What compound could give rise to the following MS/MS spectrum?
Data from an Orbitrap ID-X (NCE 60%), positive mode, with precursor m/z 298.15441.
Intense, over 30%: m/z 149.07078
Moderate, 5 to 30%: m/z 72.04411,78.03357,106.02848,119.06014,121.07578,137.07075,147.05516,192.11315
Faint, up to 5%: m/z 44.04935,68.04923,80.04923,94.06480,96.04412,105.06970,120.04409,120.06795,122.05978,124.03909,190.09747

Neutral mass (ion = [M+H]+): 298.15441 - 1.0073 = 297.1471 Da.
5 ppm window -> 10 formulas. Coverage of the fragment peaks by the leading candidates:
C12H20ClN7 +0.9 ppm, 82%
C17H19N3O2 -2.0 ppm, 100%
C8H21FN7O2P -2.4 ppm, 21%
C10H16FN9O +3.2 ppm, 99%
Rather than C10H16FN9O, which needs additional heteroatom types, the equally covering C17H19N3O2 is selected (-2.0 ppm, RDBE 10).
Interpreting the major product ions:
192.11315 C10H14N3O+, loss of C7H6O
149.07078 C8H9N2O+, loss of C9H11NO
137.07075 C7H9N2O+, loss of C10H11NO
121.07578 C7H9N2+, loss of C10H11NO2
119.06014 C7H7N2+, loss of C10H13NO2
106.02848 C6H4NO+, loss of C11H16N2O
72.04411 C3H6NO+, loss of C14H14N2O
Record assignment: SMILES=c1cccc2c1CN(c1ccc(C(=O)N(C)C)cn1)CCO2; formula=C17H19N3O2
